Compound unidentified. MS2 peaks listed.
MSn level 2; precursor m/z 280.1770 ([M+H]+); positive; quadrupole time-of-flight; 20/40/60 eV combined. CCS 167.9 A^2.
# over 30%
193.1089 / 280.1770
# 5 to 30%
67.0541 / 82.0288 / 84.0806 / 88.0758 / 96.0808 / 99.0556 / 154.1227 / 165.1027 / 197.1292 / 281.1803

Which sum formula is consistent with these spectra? C13H21N5O2
What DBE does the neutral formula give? 6
Which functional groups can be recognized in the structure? amide; alcohol; tertiary amine; pyrrolidine
Which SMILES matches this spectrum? Cn1nncc1C(=O)NC1CCCC1N1CCC(O)C1
